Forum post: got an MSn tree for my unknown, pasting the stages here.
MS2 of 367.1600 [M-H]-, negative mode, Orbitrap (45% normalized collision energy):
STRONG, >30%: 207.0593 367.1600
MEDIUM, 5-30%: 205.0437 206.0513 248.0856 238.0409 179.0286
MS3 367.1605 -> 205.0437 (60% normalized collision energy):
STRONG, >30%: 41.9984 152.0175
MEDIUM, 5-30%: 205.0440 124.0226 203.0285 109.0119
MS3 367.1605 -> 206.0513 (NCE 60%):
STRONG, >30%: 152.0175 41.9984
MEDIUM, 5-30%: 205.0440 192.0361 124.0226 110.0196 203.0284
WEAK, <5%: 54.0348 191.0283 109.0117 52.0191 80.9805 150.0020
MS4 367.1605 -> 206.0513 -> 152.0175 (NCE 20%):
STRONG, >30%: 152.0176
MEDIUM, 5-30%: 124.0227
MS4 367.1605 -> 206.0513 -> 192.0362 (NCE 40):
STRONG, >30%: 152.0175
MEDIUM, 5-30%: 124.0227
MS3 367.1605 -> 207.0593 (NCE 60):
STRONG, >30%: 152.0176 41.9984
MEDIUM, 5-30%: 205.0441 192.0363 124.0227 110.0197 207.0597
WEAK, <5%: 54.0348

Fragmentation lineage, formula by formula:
C20H23N4OS- -(C10H14N2)-> C10H9N2OS-
C20H23N4OS- -(C10H13N2)-> C10H10N2OS- -(CH2)-> C9H8N2OS-
C20H23N4OS- -(C10H12N2)-> C10H11N2OS-
Top-ranked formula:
C20H24N4OS
Enter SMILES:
Cc1sc2nc(C(C)N3CC(N)C(c4ccccc4)C3)[nH]c(=O)c2c1C
